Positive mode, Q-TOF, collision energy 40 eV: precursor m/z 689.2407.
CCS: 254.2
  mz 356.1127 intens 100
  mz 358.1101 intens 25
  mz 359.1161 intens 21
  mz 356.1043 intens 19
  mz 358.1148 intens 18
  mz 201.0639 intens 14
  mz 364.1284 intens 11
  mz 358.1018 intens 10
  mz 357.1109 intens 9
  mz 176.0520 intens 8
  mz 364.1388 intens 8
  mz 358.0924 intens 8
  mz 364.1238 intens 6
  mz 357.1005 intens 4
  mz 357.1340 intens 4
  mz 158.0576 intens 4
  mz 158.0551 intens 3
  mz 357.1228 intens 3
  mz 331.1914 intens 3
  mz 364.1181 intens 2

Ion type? [2M+Na]+. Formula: C17H20ClN3O2. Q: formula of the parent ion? C34H40Cl2N6NaO4+. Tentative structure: c1(Cl)ccccc1CN(C)C(=O)NCc1c(C)cc(C)[nH]c1=O.
